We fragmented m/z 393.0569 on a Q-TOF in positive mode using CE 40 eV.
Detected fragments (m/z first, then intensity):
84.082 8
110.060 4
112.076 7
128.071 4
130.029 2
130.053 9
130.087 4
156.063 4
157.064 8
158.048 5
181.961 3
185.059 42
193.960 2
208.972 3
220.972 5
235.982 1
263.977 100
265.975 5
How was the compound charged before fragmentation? [M+H]+. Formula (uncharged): C16H17BrN4O3. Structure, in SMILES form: O=C(O)C1CCN(C(=O)Nc2cnn(-c3ccccc3Br)c2)CC1.
